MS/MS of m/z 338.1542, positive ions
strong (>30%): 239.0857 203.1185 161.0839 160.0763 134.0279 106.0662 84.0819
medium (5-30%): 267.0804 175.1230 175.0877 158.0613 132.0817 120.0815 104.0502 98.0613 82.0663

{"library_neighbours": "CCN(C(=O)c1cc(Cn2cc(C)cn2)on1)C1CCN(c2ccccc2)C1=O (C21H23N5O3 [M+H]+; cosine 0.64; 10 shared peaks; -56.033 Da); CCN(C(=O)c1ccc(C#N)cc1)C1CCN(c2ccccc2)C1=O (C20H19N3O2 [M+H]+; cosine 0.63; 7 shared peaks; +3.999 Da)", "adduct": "[M+H]+", "formula": "C16H23N3O3S", "fragments": "239.0857 C11H15N2O2S+; 203.1185 C12H15N2O+; 106.0662 C7H8N+", "smiles": "CCN(C1CCN(c2ccccc2)C1=O)S(=O)(=O)N1CCCC1", "instrument": "Bruker timsTOF Pro 2", "collision_energy": "40 eV", "ccs": "173.6"}
